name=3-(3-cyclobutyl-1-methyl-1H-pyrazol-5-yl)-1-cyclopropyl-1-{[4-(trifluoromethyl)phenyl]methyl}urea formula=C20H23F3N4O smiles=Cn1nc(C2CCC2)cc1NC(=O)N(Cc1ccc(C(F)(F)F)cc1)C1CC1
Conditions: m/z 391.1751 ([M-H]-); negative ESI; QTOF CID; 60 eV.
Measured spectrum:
113.0275:291 122.0727:330[C6H8N3-] 133.0334:999 145.0272:636[C7H4F3-] 147.0621:181 154.0659:139[C11H8N-] 174.0721:178[C11H9FN-] 194.0784:258[C11H10F2N-]
Ion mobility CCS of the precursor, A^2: 201.1
